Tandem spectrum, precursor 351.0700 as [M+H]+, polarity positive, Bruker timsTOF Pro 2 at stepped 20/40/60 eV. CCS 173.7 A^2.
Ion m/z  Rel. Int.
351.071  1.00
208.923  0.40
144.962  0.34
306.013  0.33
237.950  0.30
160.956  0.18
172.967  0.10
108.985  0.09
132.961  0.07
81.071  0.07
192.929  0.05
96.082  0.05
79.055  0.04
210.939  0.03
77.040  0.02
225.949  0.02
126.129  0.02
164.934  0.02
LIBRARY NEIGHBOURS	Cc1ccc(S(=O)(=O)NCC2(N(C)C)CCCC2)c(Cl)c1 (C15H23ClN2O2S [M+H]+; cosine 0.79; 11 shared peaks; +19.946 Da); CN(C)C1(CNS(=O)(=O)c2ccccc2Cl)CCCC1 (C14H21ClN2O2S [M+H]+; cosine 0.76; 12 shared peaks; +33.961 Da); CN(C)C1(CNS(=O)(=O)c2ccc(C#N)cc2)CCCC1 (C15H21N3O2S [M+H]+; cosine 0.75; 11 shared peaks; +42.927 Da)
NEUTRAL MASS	350.0623
FORMULA	C14H20Cl2N2O2S
PRECURSOR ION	C14H21Cl2N2O2S+
SMILES	CN(C)C1(CNS(=O)(=O)c2c(Cl)cccc2Cl)CCCC1
NAME	2,6-dichloro-N-{[1-(dimethylamino)cyclopentyl]methyl}benzene-1-sulfonamide
